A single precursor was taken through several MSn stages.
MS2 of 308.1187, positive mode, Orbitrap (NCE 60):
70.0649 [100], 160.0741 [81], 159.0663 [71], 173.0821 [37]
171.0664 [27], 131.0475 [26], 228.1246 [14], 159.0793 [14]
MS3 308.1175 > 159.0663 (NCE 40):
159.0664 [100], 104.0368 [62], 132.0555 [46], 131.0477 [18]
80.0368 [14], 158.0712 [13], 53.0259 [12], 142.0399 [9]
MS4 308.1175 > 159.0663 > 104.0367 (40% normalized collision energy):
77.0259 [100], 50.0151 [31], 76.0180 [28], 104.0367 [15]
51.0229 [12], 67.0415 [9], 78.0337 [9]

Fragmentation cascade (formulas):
C13H18N5O2S+ -(C5H11NO2S)-> C8H7N4+
{"adduct": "[M+H]+", "formula": "C13H17N5O2S", "smiles": "CN(C1CCN(c2ncnc3ncccc23)C1)S(C)(=O)=O"}
